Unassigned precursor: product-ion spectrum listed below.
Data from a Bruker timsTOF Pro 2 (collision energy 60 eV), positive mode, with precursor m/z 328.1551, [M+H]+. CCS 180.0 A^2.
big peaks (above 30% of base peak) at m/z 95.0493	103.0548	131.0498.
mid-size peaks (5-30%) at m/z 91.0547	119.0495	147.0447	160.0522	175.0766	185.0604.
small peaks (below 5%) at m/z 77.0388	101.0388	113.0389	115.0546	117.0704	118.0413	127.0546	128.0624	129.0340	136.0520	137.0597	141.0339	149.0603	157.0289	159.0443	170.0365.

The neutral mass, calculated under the [M+H]+ assumption, is 328.1551 - 1.0073 = 327.1478 Da.
The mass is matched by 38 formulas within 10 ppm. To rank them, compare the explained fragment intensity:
C19H21NO4 +2.3 ppm, 95%
C12H18FN7O3 +7.1 ppm, 92%
C12H21N7O2S +0.2 ppm, 90%
C13H22N5O3P +5.5 ppm, 90%
Parsimony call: C19H21NO4 (+2.3 ppm, RDBE 10) beats C12H18FN7O3, which covers the fragments equally but needs more heteroatom kinds.
So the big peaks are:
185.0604 C12H9O2+, loss of C7H13NO2
175.0766 C11H11O2+, loss of C8H11NO2
131.0498 C9H7O+, loss of C10H15NO3
119.0495 C8H7O+, loss of C11H15NO3
103.0548 C8H7+, loss of C11H15NO4
95.0493 C6H7O+, loss of C13H15NO3
91.0547 C7H7+, loss of C12H15NO4; benzyl/tropylium
Matched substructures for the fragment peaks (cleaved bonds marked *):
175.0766 *C1CC1c1ccc2c(c1)OCCO2
95.0493 *Cc1ccc(C)o1
The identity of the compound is c1(CN(C)C(=O)C2CC2c2ccc3c(c2)OCCO3)ccc(C)o1, formula C19H21NO4.
